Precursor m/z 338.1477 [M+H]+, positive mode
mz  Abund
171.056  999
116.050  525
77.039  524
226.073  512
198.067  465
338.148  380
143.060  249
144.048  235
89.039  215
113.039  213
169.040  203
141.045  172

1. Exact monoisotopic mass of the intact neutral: 337.1400
2. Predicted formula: C15H15N9O
3. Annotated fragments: 226.073 C11H8N5O+, 77.039 C6H5+
4. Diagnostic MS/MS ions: 77.039 = phenyl
5. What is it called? 7-phenyl-3-[(1-propyl-1H-1,2,3,4-tetrazol-5-yl)methyl]-3H,4H,7H-pyrazolo[3,4-d][1,2,3]triazin-4-one
6. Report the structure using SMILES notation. CCCn1nnnc1Cn1nnc2c(cnn2-c2ccccc2)c1=O
7. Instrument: Bruker timsTOF Pro 2
8. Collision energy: 20/40/60 eV combined
9. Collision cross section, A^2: 181.1
